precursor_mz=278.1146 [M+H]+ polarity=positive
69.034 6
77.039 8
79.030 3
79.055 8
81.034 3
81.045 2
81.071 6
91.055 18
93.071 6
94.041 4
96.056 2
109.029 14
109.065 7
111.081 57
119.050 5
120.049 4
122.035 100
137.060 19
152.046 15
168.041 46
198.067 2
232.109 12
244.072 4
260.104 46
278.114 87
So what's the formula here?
C13H15N3O4
Which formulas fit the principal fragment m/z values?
260.104 C13H14N3O3+, 168.041 C6H6N3O3+, 137.060 C8H9O2+, 122.035 C5H4N3O+, 111.081 C7H11O+
Losses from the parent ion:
H2O (water) to 260.104
Assigned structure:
CC(C)c1ccoc1C(=O)Nc1ccn(CC(=O)O)n1
Molecule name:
2-{3-[3-(propan-2-yl)furan-2-amido]-1H-pyrazol-1-yl}acetic acid
Instrument:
Bruker timsTOF Pro 2
Which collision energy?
20/40/60 eV combined
CCS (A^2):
167.7
